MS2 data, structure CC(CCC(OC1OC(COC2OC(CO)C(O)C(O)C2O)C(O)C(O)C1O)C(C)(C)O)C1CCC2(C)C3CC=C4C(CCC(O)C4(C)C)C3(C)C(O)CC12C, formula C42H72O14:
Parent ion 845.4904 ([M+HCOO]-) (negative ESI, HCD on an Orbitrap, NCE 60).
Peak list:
**LARGE** 71.0133 [C3H3O2-], 59.0133 [C2H3O2-], 101.0239 [C4H5O3-], 89.0239 [C3H5O3-], 113.0239 [C5H5O3-], 85.0289 [C4H5O2-]
**MEDIUM** 73.0289 [C3H5O2-], 148.0159, 134.0367, 83.0133 [C4H3O2-], 135.0082, 285.0764, 161.0448 [C6H9O5-], 119.0344 [C4H7O4-], 99.0082 [C4H3O3-], 125.0237 [C6H5O3-], 270.0524, 95.0133 [C5H3O2-], 149.0601, 97.0288 [C5H5O2-]
